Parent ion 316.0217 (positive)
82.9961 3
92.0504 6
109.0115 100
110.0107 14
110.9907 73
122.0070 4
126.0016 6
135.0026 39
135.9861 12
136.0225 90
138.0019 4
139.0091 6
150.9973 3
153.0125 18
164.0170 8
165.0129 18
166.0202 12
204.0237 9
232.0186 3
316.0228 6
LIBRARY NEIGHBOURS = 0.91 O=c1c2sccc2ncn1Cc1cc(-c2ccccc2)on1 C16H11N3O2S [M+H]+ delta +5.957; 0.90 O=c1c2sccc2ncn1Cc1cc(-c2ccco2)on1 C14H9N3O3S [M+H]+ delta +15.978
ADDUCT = [M+H]+
NEUTRAL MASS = 315.0136
CANDIDATE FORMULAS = C14H9N3O2S2 (+2.6 ppm), C10H10Cl2F3N3O (-2.8 ppm), C9H15FNO4PS2 (-6.3 ppm), C10H6F5NO5 (-7.0 ppm); 77 CHNOPSFCl formulas within 10 ppm
FORMULA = C14H9N3O2S2
FRAGMENTS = 166.0202 C7H6N2OS+; 165.0129 C7H5N2OS+; 153.0125 C6H5N2OS+; 136.0225 C7H6NS+; 135.0026 C6H3N2S+
SMILES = O=c1c2sccc2ncn1Cc1cc(-c2cccs2)on1
INSTRUMENT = Bruker timsTOF Pro 2
COLLISION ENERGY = 40 eV
CCS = 173.5
